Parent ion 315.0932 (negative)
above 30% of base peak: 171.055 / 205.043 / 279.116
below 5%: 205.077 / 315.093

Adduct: [M+Cl]-
Formula: C14H20N2O2S
Fragments: 279.116 C14H19N2O2S-
Neutral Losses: ClH (hydrogen chloride) to 279.116
Smiles: CC(C)(C)OC(=O)NC(Cc1ccccc1)C(N)=S
Instrument: Orbitrap ID-X
Collision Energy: NCE 15
